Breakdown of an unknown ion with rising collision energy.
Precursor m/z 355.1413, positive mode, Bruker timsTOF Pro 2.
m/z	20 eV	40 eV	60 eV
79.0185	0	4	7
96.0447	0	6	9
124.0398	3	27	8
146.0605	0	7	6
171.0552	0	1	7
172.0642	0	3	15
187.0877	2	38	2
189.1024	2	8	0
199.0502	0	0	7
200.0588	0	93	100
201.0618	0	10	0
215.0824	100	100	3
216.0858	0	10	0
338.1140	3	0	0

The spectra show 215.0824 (C12H11N2O2+) as the strongest signal at low energy, with 200.0588 (C11H8N2O2+) taking its place at high energy.
Ion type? [M+H]+. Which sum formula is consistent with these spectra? C18H18N4O4. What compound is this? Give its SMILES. COc1ccccc1-c1nn(C)cc1C(=O)NCc1ccc(C(N)=O)o1.
